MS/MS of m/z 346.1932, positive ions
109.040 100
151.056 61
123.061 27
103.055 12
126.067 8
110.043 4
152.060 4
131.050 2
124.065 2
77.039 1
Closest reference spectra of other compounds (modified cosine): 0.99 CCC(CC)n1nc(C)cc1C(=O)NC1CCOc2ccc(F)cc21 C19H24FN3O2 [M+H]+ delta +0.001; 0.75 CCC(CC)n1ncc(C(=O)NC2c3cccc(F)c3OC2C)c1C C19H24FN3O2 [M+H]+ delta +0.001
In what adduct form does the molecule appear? [M+H]+
What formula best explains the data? C19H24FN3O2
Rings/DBs: 9
Which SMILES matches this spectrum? CCC(CC)n1nc(C)cc1C(=O)NC1CCOc2c(F)cccc21
Instrument: Bruker timsTOF Pro 2
CE: 40 eV
CCS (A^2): 188.9
